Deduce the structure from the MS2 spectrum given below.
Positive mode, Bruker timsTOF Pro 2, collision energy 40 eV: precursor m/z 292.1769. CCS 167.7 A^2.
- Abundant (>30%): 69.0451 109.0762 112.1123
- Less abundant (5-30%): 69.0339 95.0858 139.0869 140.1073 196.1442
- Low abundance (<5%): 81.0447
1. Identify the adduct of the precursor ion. [M+H]+
2. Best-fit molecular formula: C14H21N5O2
3. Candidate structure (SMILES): c1ccnn1C(C)(C)C(=O)NC(c1nc(C)no1)C(C)C
